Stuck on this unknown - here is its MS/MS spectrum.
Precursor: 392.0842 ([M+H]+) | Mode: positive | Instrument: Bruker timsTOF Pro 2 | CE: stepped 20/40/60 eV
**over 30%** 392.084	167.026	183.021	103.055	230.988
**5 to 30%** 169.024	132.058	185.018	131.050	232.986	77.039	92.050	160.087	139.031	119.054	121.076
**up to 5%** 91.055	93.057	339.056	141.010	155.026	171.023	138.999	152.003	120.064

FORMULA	C18H18ClN3O3S
SMILES	CC1Cc2cc(S(=O)(=O)N(CCC#N)Cc3ccccn3)cc(Cl)c2O1
NAME	7-chloro-N-(2-cyanoethyl)-2-methyl-N-[(pyridin-2-yl)methyl]-2,3-dihydro-1-benzofuran-5-sulfonamide
